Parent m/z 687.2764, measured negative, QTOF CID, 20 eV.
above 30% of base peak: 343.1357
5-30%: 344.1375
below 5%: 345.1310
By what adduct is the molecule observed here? [2M-H]-. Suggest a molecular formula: C16H20N6OS.
